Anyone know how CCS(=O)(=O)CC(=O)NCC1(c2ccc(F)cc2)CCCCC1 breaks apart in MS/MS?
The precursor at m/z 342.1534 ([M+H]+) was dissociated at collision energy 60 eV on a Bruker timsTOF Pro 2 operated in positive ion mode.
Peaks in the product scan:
Tall | 109.046
Medium | 83.031
